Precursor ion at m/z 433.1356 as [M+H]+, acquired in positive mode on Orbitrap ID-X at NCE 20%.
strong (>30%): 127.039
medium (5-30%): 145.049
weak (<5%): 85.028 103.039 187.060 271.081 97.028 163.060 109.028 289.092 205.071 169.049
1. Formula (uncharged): C18H24O12
2. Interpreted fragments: 145.049 C6H9O4+, 127.039 C6H7O3+, 103.039 C4H7O3+, 85.028 C4H5O2+
3. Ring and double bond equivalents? 7
4. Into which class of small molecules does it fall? Saccharolipids
5. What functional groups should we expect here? carboxylic acid; ester; alcohol; glycoside
6. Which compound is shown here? Licoagroside B
7. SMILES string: c1coc(C)c(OC2OC(COC(=O)CC(C)(O)CC(=O)O)C(O)C(O)C2O)c1=O
8. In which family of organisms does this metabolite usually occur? Fabaceae
